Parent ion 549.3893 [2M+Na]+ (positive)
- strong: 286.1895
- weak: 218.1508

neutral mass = 263.1998
formula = C15H25N3O
fragments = 286.1895 C15H25N3NaO+
name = 1-[4-(propan-2-yl)azepan-1-yl]-3-(1H-pyrazol-1-yl)propan-1-one
smiles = CC(C)C1CCCN(C(=O)CCn2cccn2)CC1
instrument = Bruker timsTOF Pro 2
collision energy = 60 eV
ccs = 235.3
